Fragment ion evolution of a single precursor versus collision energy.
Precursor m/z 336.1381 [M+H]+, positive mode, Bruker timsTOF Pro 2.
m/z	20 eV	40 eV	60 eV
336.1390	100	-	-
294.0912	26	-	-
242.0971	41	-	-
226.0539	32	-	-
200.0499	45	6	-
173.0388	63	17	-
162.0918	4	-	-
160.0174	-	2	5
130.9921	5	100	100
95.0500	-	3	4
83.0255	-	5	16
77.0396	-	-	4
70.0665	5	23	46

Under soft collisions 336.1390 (C16H22N3O3S+) leads; under hard collisions 130.9921 (C3H3N2O2S+) leads.
What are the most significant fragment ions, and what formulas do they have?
294.0912 C13H16N3O3S+; 242.0971 C10H16N3O2S+; 226.0539 C10H12NO3S+; 130.9921 C3H3N2O2S+; 70.0665 C4H8N+
Formula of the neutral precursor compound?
C16H21N3O3S
Candidate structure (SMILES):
CC(C)n1cc(S(=O)(=O)N2CCC(Oc3ccccc3)C2)cn1
